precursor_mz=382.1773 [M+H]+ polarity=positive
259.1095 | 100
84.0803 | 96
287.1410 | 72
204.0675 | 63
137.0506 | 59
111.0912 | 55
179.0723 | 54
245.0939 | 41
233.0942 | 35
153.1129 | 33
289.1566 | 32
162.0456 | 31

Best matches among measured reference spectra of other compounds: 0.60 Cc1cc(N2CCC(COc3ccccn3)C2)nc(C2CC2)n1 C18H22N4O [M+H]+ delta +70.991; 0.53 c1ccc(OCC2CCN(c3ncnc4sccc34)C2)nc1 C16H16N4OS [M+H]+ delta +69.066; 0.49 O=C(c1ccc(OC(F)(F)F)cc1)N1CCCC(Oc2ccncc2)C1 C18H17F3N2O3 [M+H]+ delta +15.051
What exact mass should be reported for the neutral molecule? 381.1713
Anyone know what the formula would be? C19H20FN7O
Which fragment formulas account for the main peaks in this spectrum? 289.1566 C14H18FN6+; 287.1410 C14H16FN6+; 259.1095 C12H12FN6+; 245.0939 C11H10FN6+; 233.0942 C10H10FN6+; 204.0675 C9H7FN5+; 84.0803 C5H10N+
Rings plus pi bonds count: 13
Candidate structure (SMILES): Fc1ccc(Nc2nc(NN=Cc3ccco3)nc(N3CCCCC3)n2)cc1
Instrument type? Orbitrap ID-X
Energy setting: NCE 60
